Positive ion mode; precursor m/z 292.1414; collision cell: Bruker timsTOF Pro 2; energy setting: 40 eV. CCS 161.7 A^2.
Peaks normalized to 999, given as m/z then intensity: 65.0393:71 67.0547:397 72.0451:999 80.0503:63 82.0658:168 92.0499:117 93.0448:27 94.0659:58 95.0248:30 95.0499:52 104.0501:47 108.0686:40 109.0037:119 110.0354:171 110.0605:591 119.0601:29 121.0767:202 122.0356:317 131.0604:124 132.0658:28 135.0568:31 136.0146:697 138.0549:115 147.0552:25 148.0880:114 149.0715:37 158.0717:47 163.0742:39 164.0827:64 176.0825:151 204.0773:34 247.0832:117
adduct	[M+H]+
formula	C13H17N5O3
smiles	CN(C)C(=O)N1CCC(c2nc(-c3cocn3)no2)CC1
